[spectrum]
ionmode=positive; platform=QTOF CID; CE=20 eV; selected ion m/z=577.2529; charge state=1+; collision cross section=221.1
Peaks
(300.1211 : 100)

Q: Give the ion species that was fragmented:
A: [2M+Na]+
Q: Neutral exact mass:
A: 277.1314
Q: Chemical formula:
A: C15H19NO4
